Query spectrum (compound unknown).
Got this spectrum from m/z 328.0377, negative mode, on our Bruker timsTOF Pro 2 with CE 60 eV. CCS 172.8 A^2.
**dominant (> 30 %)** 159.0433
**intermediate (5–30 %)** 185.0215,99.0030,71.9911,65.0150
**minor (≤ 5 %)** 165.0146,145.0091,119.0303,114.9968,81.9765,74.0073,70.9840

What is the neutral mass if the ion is [M-H]-? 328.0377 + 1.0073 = 329.0450 Da.
Of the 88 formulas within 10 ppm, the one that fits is C13H10F3N3O2S (+1.2 ppm, RDBE 9).
Assigned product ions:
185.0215 C9H4F3O-, loss of C4H5N3OS
159.0433 C8H6F3-, loss of C5H3N3O2S
145.0091 C9H2FO-, loss of C4H7F2N3OS
Cleaved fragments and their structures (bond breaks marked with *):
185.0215 *C(=O)Cc1cccc(C(F)(F)F)c1
159.0433 *Cc1cccc(C(F)(F)F)c1
Record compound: 2-{2-[3-(trifluoromethyl)phenyl]acetamido}-1,3-thiazole-4-carboxamide [C13H10F3N3O2S] NC(=O)c1csc(NC(=O)Cc2cccc(C(F)(F)F)c2)n1
